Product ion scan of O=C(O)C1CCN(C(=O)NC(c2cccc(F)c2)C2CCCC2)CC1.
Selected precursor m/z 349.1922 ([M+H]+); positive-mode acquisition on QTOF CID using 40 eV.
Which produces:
moz = { 81.0705,84.0816,109.0455,112.0766,123.0616,130.0873,135.0616,156.0664 };
height = { 9,12,100,28,4,19,19,7 };
ann = ["C6H9+","C5H10N+","C7H6F+","C6H10NO+","C8H8F+","C6H12NO2+","C9H8F+","C7H10NO3+"]
Ion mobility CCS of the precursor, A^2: 185.7
